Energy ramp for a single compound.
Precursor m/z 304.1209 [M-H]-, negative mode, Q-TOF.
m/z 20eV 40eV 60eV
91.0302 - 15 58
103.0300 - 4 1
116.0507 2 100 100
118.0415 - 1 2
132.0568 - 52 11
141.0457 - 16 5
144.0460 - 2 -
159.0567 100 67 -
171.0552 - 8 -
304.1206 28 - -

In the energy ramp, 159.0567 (C9H7N2O-) starts as the base peak and 116.0507 (C8H6N-) ends as it.
fragments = 159.0567 C9H7N2O-, 141.0457 C9H5N2-, 132.0568 C7H6N3-, 116.0507 C8H6N-
formula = C17H15N5O
name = N-(2-{[1,2,4]triazolo[4,3-a]pyridin-3-yl}ethyl)-1H-indole-2-carboxamide
smiles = c1cccc2cc(C(=O)NCCc3nnc4ccccn34)[nH]c12
